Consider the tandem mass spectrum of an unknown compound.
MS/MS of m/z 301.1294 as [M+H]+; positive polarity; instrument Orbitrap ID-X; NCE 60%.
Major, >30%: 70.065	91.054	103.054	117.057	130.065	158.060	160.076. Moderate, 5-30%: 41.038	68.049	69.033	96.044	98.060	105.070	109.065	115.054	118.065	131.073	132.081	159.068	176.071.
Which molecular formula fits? C15H16N4O3. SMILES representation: Cc1cccc(-n2cc(C(=O)N3CCC(C(=O)O)C3)nn2)c1.
